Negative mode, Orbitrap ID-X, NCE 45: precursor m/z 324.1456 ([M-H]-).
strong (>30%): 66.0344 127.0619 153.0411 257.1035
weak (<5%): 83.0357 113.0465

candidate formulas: C17H19N5O2 (-3.1 ppm), C9H21ClFN9O (-4.0 ppm), C15H18F3N5 (+4.4 ppm); 15 CHNOPSFCl formulas within 5 ppm
formula: C17H19N5O2
fragments: 257.1035 C13H13N4O2-, 153.0411 C5H5N4O2-, 127.0619 C4H7N4O-, 83.0357 C2H3N4-, 66.0344 C4H4N-
smiles: COCc1nc(NC(=O)CC(c2ccccc2)n2cccc2)n[nH]1
name: N-(3-(methoxymethyl)-1H-1,2,4-triazol-5-yl)-3-phenyl-3-(1H-pyrrol-1-yl)propanamide
